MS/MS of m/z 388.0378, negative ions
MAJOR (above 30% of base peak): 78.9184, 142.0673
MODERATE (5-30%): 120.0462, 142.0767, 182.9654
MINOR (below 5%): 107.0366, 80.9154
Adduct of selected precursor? [M-H]-. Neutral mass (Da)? 389.0438. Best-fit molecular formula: C16H18BrF2NO3. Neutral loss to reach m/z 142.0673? C9H8BrFO2. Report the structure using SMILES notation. O=C(O)CC(NC(=O)C1CCC(F)(F)CC1)c1cccc(Br)c1. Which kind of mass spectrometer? Bruker timsTOF Pro 2. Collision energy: 60 eV. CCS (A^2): 183.4.
